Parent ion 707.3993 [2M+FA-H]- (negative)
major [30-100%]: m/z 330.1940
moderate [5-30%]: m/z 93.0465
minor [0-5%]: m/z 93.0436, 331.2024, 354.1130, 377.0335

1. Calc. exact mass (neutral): 331.2008
2. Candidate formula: C17H25N5O2
3. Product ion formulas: 330.1940 C17H24N5O2-; 93.0465 C5H5N2-
4. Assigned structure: O=C(NCCN1CCN(C(=O)C2CCC2)CC1)Nc1cccnc1
5. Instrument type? Bruker timsTOF Pro 2
6. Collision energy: 40 eV
7. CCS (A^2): 266.2
